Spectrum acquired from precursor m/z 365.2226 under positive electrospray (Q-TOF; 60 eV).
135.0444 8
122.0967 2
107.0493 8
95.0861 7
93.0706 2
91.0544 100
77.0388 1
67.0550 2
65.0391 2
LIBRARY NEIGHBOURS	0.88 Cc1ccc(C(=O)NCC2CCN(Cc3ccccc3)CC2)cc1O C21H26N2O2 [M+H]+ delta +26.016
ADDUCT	[M+H]+
NEUTRAL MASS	364.2151
FORMULA	C23H28N2O2
FRAGMENTS	135.0444 C8H7O2+; 107.0493 C7H7O+; 95.0861 C7H11+; 91.0544 C7H7+
SMILES	O=C(O)c1ccc(CNC2CCCC3CN(Cc4ccccc4)CC32)cc1
NAME	4-{[(2-benzyl-octahydro-1H-isoindol-4-yl)amino]methyl}benzoic acid
